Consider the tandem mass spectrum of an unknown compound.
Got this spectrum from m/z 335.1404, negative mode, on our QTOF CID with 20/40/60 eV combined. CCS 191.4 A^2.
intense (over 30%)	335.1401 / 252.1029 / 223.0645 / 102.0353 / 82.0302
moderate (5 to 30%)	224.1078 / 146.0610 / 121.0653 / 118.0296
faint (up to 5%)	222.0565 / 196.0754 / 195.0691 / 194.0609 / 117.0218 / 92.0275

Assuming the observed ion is [M-H]-, M is 335.1404 + 1.0073 = 336.1477 Da.
Within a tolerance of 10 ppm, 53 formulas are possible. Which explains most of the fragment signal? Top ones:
C20H20N2O3 +0.8 ppm, 100%
C13H20N8OS -1.2 ppm, 100%
C10H18F2N8O3 +2.0 ppm, 100%
Tied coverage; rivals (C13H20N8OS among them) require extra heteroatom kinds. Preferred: C20H20N2O3, +0.8 ppm, RDBE 12.
Annotated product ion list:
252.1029 C16H14NO2-, loss of C4H5NO
224.1078 C15H14NO-, loss of C5H5NO2
223.0645 C14H9NO2-, loss of C6H10NO
146.0610 C9H8NO-, loss of C11H11NO2
121.0653 C8H9O-, loss of C12H10N2O2
102.0353 C7H4N-, loss of C13H15NO3
82.0302 C4H4NO-, loss of C16H15NO2
Cleaved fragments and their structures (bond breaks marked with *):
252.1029 *C(=O)NC(c1ccccc1)c1ccc(OCC)cc1
224.1078 *NC(c1ccccc1)c1ccc(OCC)cc1
223.0645 *Oc1ccc(C(NC(*)=O)c2ccccc2)cc1
146.0610 *NC(*)c1ccc(OCC)cc1
With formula C20H20N2O3, the structure that explains the spectrum is CCOc1ccc(C(NC(=O)c2ocnc2C)c2ccccc2)cc1.
